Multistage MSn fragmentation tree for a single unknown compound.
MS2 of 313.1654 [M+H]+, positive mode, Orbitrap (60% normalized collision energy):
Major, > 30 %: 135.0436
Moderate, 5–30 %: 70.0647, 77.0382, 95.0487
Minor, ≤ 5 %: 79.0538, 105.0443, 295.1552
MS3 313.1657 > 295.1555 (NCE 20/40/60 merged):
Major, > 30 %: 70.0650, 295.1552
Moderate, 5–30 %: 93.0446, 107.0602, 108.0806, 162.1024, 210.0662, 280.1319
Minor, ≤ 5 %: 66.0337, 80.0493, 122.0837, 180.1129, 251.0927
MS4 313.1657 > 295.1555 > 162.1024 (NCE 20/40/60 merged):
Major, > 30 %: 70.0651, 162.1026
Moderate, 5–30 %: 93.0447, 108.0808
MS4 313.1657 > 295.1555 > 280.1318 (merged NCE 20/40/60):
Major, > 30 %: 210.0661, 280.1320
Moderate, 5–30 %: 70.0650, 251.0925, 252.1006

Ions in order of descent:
C17H21N4O2+ -(H2O)-> C17H19N4O+ -(C8H7NO)-> C9H12N3+
C17H21N4O2+ -(H2O)-> C17H19N4O+ -(CH3)-> C16H16N4O+
Question: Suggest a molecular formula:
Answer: C17H20N4O2
Question: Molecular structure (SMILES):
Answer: COc1ccccc1C(=O)NCc1nccc(N2CCCC2)n1
